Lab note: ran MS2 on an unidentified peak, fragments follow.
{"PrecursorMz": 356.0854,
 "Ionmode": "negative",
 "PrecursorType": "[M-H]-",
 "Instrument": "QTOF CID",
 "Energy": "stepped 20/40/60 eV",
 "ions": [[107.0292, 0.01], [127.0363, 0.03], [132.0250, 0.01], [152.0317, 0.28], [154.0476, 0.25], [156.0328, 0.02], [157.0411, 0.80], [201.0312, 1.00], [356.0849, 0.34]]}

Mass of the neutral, [M-H]- basis: 356.0854 + 1.0073 = 357.0927 Da
Taking C18H13F2N3O3 from the 103 candidates at 10 ppm (+0.5 ppm error, RDBE 13).
With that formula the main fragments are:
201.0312 C10H5N2O3-, loss of C8H7F2N
157.0411 C9H5N2O-, loss of C9H7F2NO2
154.0476 C8H6F2N-, loss of C10H6N2O3
152.0317 C8H4F2N-, loss of C10H8N2O3
What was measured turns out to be O=C(Cn1c(=O)[nH]c2ccccc2c1=O)N1CCc2c(F)cc(F)cc21, i.e. C18H13F2N3O3.
